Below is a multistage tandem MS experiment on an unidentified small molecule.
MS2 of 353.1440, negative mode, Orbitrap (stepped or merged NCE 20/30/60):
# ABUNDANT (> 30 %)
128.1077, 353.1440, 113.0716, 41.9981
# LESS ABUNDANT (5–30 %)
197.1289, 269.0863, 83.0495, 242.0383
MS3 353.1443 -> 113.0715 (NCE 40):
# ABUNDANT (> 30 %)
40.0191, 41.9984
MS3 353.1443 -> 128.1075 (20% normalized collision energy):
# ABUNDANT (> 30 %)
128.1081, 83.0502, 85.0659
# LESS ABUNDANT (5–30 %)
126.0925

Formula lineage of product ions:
C18H23ClFN2O2- -(C13H14ClFO)-> C5H9N2O-
C18H23ClFN2O2- -(C11H9ClFNO)-> C7H14NO-
Fragmented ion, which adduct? [M-H]-. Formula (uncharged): C18H24ClFN2O2. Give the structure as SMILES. CN(CC1(O)CCCC1)C(=O)NC1CC(c2ccc(F)c(Cl)c2)C1.
